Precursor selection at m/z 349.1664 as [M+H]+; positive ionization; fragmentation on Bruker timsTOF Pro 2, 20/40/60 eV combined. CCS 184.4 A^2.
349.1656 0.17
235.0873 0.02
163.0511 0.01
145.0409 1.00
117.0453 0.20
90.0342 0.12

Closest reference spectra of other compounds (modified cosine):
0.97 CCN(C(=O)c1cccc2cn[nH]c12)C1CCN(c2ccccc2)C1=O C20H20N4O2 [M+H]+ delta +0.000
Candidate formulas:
C20H20N4O2 (+1.4 ppm), C12H24F4N4OS (-4.5 ppm), C13H25N4O5P (+8.2 ppm), C17H24N4O2S (-8.3 ppm), C17H30ClO3P (-8.6 ppm); 62 CHNOPSFCl formulas within 10 ppm
Write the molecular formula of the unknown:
C20H20N4O2
Exercise: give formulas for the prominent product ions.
145.0409 C8H5N2O+; 117.0453 C7H5N2+
Rings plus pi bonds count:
13
Candidate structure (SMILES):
CN(C(=O)c1cccc2cn[nH]c12)C1CCN(Cc2ccccc2)C1=O
